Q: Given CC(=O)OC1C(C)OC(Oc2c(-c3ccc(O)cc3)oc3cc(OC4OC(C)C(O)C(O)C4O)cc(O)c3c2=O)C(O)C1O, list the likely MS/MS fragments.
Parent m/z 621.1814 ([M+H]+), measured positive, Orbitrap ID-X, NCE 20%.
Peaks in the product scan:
433.1141 241
287.0557 999
189.0759 395
129.0543 595
111.0438 118
83.0491 61
69.0332 137
